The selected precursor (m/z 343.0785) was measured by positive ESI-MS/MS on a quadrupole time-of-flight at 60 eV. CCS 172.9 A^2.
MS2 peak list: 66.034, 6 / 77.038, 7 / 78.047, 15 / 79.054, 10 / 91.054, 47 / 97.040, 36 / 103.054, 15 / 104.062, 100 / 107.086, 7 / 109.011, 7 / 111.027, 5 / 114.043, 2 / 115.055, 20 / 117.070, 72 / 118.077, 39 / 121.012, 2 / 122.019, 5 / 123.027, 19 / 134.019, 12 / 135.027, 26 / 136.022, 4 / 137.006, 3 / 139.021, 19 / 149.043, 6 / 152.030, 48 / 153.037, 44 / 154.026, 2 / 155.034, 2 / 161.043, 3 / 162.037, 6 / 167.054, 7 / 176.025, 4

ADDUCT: [M+H]+
FORMULA: C14H18N2O4S2
PRECURSOR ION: C14H19N2O4S2+
SMILES: CC(C)c1ccc(S(=O)Cc2nc(CS(C)(=O)=O)no2)cc1
